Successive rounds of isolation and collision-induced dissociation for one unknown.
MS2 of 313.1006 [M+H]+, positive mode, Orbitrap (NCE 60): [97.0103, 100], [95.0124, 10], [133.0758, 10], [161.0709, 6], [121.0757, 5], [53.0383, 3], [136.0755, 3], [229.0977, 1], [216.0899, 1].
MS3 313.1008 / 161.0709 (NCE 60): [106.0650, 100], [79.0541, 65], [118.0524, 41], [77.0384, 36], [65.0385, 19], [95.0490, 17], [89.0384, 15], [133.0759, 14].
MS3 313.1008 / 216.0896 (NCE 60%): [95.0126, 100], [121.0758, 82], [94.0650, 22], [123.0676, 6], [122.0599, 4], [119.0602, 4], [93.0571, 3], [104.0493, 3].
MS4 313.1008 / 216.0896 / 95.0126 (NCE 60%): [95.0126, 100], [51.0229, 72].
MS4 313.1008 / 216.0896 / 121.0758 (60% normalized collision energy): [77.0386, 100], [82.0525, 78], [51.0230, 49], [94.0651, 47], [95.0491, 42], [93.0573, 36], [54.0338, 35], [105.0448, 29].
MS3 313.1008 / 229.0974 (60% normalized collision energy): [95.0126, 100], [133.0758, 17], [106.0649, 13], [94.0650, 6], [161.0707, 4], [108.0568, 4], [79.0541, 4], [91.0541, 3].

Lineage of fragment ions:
C17H17N2O2S+, minus C8H8OS gives C9H9N2O+
C17H17N2O2S+, minus C5H5S gives C12H12N2O2+, minus C7H9N2 gives C5H3O2+
C17H17N2O2S+, minus C5H5S gives C12H12N2O2+, minus C5H3O2 gives C7H9N2+
C17H17N2O2S+, minus C4H4S gives C13H13N2O2+
Best-fit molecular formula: C17H16N2O2S. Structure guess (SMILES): Cc1cc(NCc2cccs2)ccc1NC(=O)c1ccco1.
